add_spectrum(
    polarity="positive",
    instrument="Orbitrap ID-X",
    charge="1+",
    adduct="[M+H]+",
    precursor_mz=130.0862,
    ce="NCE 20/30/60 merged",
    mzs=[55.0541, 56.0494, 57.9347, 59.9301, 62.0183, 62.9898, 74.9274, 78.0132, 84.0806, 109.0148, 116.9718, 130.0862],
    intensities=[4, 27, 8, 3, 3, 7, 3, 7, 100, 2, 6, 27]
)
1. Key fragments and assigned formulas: 84.0806 C5H10N+, 56.0494 C3H6N+, 55.0541 C4H7+
2. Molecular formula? C6H11NO2
3. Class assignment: Carboxylic acids and derivatives / Amino acids, peptides, and analogues
4. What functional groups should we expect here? carboxylic acid; secondary amine; piperidine
5. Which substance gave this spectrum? L-pipecolate
6. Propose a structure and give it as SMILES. O=C(O)C1CCCCN1
7. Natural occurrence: Phaseolus vulgaris, Lunaria annua, Homo sapiens, among others
